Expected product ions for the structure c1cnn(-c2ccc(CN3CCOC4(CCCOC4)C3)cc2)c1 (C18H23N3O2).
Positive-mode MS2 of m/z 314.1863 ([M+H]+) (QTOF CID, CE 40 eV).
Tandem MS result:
<mz>103.055 127.055 128.063 130.066 157.077</mz>
<ab>21 27 61 75 1000</ab>
<ann>"C8H7+" "C10H7+" "C10H8+" "C9H8N+" "C10H9N2+"</ann>
